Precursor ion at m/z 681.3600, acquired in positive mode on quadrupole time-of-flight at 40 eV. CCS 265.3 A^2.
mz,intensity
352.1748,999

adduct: [2M+Na]+
formula: C17H23N5O2
fragments: 352.1748 C17H23N5NaO2+
